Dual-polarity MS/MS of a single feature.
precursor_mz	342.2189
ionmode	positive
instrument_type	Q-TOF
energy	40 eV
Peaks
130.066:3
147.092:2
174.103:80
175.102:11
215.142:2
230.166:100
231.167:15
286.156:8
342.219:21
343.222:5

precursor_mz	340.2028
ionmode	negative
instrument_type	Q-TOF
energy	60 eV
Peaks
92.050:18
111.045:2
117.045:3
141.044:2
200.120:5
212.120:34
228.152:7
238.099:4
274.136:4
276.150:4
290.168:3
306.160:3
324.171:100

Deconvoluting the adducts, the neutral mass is 341.2116 from 342.2189 as [M+H]+, 341.2101 from 340.2028 as [M-H]-.
Q: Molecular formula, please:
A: C20H27N3O2
Q: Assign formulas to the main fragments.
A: from the [M+H]+ precursor, 286.156 C16H20N3O2+; 230.166 C14H20N3+; 174.103 C10H12N3+
Q: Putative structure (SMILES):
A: Cc1c(C(C)(C)C)nn(-c2ccccc2)c1NC(=O)C1CCOCC1
